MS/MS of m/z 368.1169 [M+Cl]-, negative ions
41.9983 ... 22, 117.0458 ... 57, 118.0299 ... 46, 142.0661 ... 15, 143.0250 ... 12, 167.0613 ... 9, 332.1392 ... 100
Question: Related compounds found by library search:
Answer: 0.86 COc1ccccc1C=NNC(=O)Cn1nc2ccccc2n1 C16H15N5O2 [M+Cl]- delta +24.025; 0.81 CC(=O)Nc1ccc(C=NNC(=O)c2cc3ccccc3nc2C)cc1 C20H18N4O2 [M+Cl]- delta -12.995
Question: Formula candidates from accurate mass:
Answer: C20H19N3O2 (-0.7 ppm), C11H21FN7O2P (-1.0 ppm), C8H22F2N7O3P (-4.4 ppm); 23 CHNOPSFCl formulas within 5 ppm
Question: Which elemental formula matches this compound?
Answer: C20H19N3O2
Question: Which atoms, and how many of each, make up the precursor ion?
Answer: C20H19ClN3O2-
Question: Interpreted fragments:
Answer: 332.1392 C20H18N3O2-; 167.0613 C11H7N2-; 143.0250 C8H3N2O-; 142.0661 C10H8N-; 118.0299 C7H4NO-; 117.0458 C7H5N2-; 41.9983 CNO-
Question: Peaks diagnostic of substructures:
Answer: 41.9983 = cyanate
Question: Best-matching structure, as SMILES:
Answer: CCOc1ccccc1C=NNC(=O)c1cc2ccccc2nc1C
Question: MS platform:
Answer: Orbitrap ID-X, MSn scans merged into one pseudo-MS2
Question: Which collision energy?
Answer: merged NCE 15/20/40/60
